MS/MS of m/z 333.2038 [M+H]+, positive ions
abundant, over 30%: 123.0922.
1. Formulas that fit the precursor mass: C16H24N6O2 (+1.4 ppm), C11H27F3N6S (-1.4 ppm), C10H26F2N6O4 (-5.5 ppm), C24H25F (+7.5 ppm), C11H22F2N10 (-9.6 ppm); 26 CHNOPSFCl formulas within 10 ppm
2. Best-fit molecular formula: C16H24N6O2
3. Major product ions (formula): 123.0922 C7H11N2+
4. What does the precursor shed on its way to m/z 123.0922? C9H14N4O2
5. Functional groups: amide, tertiary amine, pyrrolidine, pyrazole
6. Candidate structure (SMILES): CC(=O)NC1(c2nc(C)no2)CCN(Cc2c(C)nn(C)c2C)C1
7. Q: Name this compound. N-[3-(3-methyl-1,2,4-oxadiazol-5-yl)-1-[(1,3,5-trimethyl-1H-pyrazol-4-yl)methyl]pyrrolidin-3-yl]acetamide
8. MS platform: Bruker timsTOF Pro 2
9. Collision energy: stepped 20/40/60 eV
10. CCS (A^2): 181.2
